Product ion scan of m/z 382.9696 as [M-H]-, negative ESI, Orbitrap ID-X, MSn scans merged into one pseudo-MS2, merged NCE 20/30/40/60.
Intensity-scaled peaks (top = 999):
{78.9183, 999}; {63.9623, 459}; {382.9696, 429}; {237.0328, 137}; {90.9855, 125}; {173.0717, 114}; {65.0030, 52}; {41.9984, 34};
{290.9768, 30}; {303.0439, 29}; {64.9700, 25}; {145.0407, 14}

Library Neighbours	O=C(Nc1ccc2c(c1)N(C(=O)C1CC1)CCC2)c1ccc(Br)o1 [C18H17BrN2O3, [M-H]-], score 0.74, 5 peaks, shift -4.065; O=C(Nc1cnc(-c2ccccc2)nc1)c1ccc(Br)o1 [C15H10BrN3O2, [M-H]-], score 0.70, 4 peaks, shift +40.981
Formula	C14H13BrN2O4S
Fragments	237.0328 C10H9N2O3S-; 78.9183 Br-; 63.9623 O2S-
Smiles	O=C(Nc1cccc(N2CCCS2(=O)=O)c1)c1ccc(Br)o1
